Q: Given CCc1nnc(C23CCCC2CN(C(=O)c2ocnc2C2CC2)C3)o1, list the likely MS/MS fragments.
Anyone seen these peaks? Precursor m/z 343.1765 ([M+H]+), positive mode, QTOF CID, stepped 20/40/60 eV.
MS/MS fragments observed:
peaks <- data.frame(mass = c(77.0399, 80.0509, 91.0551, 93.0710, 97.0407, 99.0562, 108.0455, 114.0670, 136.0403, 163.0873, 177.1031, 178.1031, 191.1188, 205.0977, 206.1294, 234.1249, 343.1775),
  I = c(0.02, 0.07, 0.03, 0.06, 0.05, 0.03, 0.11, 0.04, 0.10, 0.03, 0.04, 0.10, 0.08, 0.03, 0.09, 1.00, 0.47),
  assignment = c(NA, "C5H6N+", "C7H7+", "C7H9+", "C4H5N2O+", "C4H7N2O+", "C6H6NO+", NA, "C7H6NO2+", "C9H11N2O+", "C10H13N2O+", NA, "C11H15N2O+", "C11H13N2O2+", "C11H16N3O+", "C12H16N3O2+", "C18H23N4O3+"))
CCS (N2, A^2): 182.3
